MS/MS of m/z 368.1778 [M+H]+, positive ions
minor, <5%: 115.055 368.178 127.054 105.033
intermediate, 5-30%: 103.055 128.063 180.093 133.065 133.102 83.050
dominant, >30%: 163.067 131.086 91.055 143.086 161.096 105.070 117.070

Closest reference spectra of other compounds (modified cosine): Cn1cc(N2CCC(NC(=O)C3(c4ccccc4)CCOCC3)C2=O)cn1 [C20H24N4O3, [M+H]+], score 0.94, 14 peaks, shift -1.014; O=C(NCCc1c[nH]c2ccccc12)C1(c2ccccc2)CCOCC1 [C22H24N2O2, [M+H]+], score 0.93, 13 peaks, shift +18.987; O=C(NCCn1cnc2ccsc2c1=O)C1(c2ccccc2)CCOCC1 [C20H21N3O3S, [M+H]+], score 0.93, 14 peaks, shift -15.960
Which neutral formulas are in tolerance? C10H25ClF3N7O2 (-1.4 ppm), C21H22FN3O2 (+2.5 ppm), C13H26FN5O4S (+4.3 ppm); 57 CHNOPSFCl formulas within 10 ppm
Neutral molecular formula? C21H22FN3O2
Precursor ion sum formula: C21H23FN3O2+
Which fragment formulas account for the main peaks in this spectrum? 163.067 C9H8FN2+; 161.096 C11H13O+; 143.086 C11H11+; 105.070 C8H9+; 91.055 C7H7+
Please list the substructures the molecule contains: amide, benzene ring, imidazole, aryl fluoride
Report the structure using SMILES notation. Cn1c(CNC(=O)C2(c3ccccc3)CCOCC2)nc2cc(F)ccc21
Substance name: N-[(5-fluoro-1-methyl-1H-1,3-benzodiazol-2-yl)methyl]-4-phenyloxane-4-carboxamide
Instrument: Bruker timsTOF Pro 2
CE: 40 eV
CCS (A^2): 185.9
